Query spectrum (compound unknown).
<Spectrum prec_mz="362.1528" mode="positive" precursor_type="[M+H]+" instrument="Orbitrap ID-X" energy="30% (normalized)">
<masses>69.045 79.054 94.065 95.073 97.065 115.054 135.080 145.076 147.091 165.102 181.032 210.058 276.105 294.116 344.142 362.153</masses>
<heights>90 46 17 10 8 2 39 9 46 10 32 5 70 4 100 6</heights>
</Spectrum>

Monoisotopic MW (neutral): 361.1460. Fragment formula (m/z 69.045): C3H5N2+. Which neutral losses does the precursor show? H2O (water) to 344.142. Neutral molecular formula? C18H23N3O3S. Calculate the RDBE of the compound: 9. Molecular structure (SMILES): C1(O)CC(Cn2cccn2)CC1NS(=O)(=O)c1cccc(C2CC2)c1.
